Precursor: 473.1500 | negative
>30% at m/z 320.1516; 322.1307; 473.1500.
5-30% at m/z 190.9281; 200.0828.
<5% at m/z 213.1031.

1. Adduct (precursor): [M-H]-
2. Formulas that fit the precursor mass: C25H23ClN6O2 (+0.4 ppm), C22H29ClF6S (-2.1 ppm), C17H26F4N4O5S (+2.7 ppm); 171 CHNOPSFCl formulas within 5 ppm
3. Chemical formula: C25H23ClN6O2
4. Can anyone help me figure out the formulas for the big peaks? 322.1307 C17H16N5O2-; 213.1031 C13H13N2O-
5. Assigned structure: Clc1ccc(-n2ccn3c(CCCC(=O)NCCc4c[nH]c5ccccc45)nnc3c2=O)cc1
6. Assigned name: 4-[7-(4-CHLOROPHENYL)-8-OXO-7H,8H-[1,2,4]TRIAZOLO[4,3-A]PYRAZIN-3-YL]-N-[2-(1H-INDOL-3-YL)ETHYL]BUTANAMIDE
7. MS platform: Orbitrap ID-X
8. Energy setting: NCE 20
